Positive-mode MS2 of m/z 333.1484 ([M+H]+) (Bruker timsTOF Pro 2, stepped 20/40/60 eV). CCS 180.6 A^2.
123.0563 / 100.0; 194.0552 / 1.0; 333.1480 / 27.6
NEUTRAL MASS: 332.1404
FORMULA: C17H21ClN4O
SMILES: c1cc(Cl)ccc1N1CCC(CNC(=O)c2cnn(C)c2C)C1
